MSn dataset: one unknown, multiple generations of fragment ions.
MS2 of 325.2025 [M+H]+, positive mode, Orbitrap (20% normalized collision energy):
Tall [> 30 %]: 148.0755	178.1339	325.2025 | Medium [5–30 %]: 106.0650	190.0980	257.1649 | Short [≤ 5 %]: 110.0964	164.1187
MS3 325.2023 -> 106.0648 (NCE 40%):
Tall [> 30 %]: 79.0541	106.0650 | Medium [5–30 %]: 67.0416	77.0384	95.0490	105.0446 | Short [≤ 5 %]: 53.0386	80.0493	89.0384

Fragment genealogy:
C19H25N4O+ -(C12H17N3O)-> C7H8N+
Q: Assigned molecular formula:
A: C19H24N4O
Q: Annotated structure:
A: C(C)(=O)Nc1ccc(CN2C3CCC2CC(n2cccn2)C3)cc1
